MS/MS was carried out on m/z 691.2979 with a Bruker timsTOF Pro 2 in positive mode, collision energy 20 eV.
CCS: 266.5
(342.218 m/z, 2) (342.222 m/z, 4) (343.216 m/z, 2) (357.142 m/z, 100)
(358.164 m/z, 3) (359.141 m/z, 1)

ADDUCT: [2M+Na]+
NEUTRAL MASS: 334.1529
FORMULA: C17H22N2O5
FRAGMENTS: 357.142 C17H22N2NaO5+
